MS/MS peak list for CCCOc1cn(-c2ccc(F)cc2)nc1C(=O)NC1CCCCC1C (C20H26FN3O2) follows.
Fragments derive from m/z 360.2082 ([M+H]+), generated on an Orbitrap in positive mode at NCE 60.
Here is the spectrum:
m/z 247.0876 intensité 44
m/z 229.0772 intensité 27
m/z 223.0513 intensité 42
m/z 219.0928 intensité 31
m/z 205.0407 intensité 79
m/z 192.0818 intensité 15
m/z 177.0459 intensité 19
m/z 174.0713 intensité 17
m/z 122.0399 intensité 100
m/z 98.0599 intensité 10
m/z 80.0493 intensité 16
m/z 55.0541 intensité 48
